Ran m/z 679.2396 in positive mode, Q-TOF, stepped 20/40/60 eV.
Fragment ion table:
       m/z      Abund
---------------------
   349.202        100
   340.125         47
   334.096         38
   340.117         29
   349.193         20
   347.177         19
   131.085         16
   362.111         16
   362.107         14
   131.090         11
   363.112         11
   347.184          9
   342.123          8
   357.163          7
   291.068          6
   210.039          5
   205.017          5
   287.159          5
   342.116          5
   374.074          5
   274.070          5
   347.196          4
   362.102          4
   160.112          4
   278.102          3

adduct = [2M+H]+
formula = C17H17N5OS
smiles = c1ccc2c(c1)C(NC(=O)Cn1nnc(-c3cccs3)n1)CCC2
